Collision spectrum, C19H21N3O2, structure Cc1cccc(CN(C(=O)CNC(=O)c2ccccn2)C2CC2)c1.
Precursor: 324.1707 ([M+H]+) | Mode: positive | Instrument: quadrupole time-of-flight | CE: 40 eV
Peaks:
DOMINANT	105.070 [C8H9+]
INTERMEDIATE	77.039 [C6H5+]; 78.034 [C5H4N+]; 79.054 [C6H7+]; 106.029 [C6H4NO+]; 135.055 [C7H7N2O+]; 166.017
MINOR	103.054 [C8H7+]
CCS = 179.3
